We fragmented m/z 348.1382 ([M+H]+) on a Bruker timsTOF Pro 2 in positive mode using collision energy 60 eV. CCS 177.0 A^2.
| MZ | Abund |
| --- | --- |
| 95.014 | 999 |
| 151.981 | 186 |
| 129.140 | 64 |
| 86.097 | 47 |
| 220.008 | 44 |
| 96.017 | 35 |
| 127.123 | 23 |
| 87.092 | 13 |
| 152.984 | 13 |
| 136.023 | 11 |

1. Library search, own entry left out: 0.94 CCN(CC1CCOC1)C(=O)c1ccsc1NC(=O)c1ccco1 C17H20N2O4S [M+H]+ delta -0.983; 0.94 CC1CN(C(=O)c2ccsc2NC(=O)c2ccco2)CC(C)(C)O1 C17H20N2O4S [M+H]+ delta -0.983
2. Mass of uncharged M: 347.1304
3. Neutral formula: C17H21N3O3S
4. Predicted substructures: amide; tertiary amine; piperazine; furan; thiophene
5. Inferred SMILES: CCCN1CCN(C(=O)c2ccsc2NC(=O)c2ccco2)CC1
